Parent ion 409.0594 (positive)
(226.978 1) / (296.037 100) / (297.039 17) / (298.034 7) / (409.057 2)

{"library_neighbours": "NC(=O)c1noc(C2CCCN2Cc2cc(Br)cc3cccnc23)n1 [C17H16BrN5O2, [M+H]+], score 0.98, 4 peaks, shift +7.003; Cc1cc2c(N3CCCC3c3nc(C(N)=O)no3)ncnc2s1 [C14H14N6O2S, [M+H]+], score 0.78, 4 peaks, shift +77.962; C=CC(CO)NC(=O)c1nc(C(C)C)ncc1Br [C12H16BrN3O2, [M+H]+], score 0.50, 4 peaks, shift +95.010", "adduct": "[M+H]+", "neutral_mass": "408.0515", "candidate_formulas": "C14H12F4N4O4S (+1.4 ppm), C20H18Cl2O5 (-2.5 ppm), C25H13ClN2S (+8.2 ppm); 268 CHNOPSFCl formulas within 10 ppm", "formula": "C14H12F4N4O4S", "precursor_ion": "C14H13F4N4O4S+", "fragments": "296.037 C11H10F4NO2S+", "smiles": "NC(=O)c1noc(C2CCCN2S(=O)(=O)c2ccc(F)c(C(F)(F)F)c2)n1", "name": "5-{1-[4-fluoro-3-(trifluoromethyl)benzenesulfonyl]pyrrolidin-2-yl}-1,2,4-oxadiazole-3-carboxamide", "instrument": "Bruker timsTOF Pro 2", "collision_energy": "20 eV", "ccs": "184.9"}
